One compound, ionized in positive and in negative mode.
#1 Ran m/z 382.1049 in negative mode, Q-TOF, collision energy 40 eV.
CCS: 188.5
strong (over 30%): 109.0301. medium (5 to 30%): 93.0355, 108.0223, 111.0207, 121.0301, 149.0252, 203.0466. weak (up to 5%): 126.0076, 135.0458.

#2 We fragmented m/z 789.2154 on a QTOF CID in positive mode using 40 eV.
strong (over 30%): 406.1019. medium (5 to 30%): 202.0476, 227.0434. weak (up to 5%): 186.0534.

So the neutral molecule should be 383.1122 from 382.1049 as [M-H]-, 383.1131 from 789.2154 as [2M+Na]+.
Molecular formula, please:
C19H17N3O6
Base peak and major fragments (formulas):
from the [2M+Na]+ precursor, 406.1019 C19H17N3NaO6+; 227.0434 C10H8N2NaO3+; 202.0476 C9H9NNaO3+
2D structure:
COc1ccc(-c2nonc2NC(=O)C2COc3ccccc3O2)cc1OC
